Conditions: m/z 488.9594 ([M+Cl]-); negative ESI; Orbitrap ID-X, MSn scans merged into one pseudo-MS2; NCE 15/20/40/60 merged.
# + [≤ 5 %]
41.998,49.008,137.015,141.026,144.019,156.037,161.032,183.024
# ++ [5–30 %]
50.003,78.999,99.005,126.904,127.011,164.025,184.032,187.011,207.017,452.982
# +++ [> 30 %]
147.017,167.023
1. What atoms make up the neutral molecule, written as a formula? C14H11F4IN4O
2. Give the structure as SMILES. c1(C(F)F)cc(C(F)F)n(CC(=O)NN=Cc2cccc(I)c2)n1
3. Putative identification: 2-[3,5-bis(difluoromethyl)-1H-pyrazol-1-yl]-N'-(3-iodobenzylidene)acetohydrazide
